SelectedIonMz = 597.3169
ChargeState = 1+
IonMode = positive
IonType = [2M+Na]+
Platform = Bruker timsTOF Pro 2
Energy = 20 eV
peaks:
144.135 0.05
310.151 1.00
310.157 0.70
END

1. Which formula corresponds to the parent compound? C16H21N3O2
2. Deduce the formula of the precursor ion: C32H42N6NaO4+
